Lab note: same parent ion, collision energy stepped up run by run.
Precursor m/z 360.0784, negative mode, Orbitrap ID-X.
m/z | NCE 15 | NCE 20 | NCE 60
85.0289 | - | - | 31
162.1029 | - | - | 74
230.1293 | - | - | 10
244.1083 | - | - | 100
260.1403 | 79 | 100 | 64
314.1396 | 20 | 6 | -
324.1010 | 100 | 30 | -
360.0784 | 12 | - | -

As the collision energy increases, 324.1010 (C14H18N3O4S-) gives way to 244.1083 (C13H14N3O2-) as the dominant ion.
ADDUCT	[M+Cl]-
FRAGMENTS	324.1010 C14H18N3O4S-, 260.1403 C14H18N3O2-, 244.1083 C13H14N3O2-, 230.1293 C13H16N3O-, 162.1029 C9H12N3-, 85.0289 C4H5O2-
FORMULA	C14H19N3O4S
SMILES	Cc1cc2c(cc1NC(=O)C1CCOC1)N(C)S(=O)(=O)N2C
